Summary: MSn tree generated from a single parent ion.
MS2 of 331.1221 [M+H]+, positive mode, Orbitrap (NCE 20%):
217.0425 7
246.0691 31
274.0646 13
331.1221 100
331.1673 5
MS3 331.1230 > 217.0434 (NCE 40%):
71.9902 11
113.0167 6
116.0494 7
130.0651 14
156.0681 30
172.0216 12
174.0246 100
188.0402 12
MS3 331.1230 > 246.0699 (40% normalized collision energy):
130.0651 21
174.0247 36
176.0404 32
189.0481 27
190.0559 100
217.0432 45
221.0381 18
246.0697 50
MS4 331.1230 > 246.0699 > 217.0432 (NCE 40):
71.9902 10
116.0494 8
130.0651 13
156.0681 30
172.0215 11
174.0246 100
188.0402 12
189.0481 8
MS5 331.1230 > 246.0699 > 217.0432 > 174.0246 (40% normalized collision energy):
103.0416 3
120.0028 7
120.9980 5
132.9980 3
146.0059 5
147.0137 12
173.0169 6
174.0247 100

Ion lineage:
C16H19N4O2S+ -(C5H10N2O)-> C11H9N2OS+
C16H19N4O2S+ -(C4H7NO)-> C12H12N3OS+ -(CH3N)-> C11H9N2OS+ -(C2H3O)-> C9H6N2S+
Q: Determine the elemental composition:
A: C16H18N4O2S
Q: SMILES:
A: C=CCNC(=O)CNC(=O)c1cccc(-n2ccnc2SC)c1
Q: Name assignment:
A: 2-({3-[2-(methylsulfanyl)-1H-imidazol-1-yl]phenyl}formamido)-N-(prop-2-en-1-yl)acetamide
